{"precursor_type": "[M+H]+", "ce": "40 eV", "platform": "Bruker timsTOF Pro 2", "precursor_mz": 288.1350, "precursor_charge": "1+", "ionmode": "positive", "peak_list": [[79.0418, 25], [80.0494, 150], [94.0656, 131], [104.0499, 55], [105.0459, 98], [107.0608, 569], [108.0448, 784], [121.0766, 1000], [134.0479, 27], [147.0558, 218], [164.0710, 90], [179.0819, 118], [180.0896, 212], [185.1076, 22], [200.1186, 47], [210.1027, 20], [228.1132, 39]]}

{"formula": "C15H17N3O3", "groups": "ester; amide; methoxy; pyridine", "smiles": "COC(=O)CC(NC(=O)c1cccn1C)c1ccncc1"}
